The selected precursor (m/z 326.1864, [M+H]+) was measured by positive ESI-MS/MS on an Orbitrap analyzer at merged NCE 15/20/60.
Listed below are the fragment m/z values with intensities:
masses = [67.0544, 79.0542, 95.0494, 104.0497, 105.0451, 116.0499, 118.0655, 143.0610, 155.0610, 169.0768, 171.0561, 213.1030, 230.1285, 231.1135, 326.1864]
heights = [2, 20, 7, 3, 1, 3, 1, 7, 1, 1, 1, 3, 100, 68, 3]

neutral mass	325.1790
formula	C19H23N3O2
rdbe	10
smiles	CC(C)c1cc(C(=O)NC2C=CC(CO)C2)nn1-c1ccccc1
